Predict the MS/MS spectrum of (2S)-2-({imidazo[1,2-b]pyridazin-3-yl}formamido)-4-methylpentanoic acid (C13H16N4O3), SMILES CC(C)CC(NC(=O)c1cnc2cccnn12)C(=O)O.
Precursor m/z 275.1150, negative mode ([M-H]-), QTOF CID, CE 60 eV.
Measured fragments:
{"mz": [93.046, 118.040, 91.030, 92.038, 82.067, 119.036, 65.014, 66.036], "intensity": [999, 898, 530, 56, 49, 36, 29, 29], "ann": ["", "C6H4N3-", "", "", "C5H8N-", "", "", "C4H4N-"]}
Ion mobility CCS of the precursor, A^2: 169.5
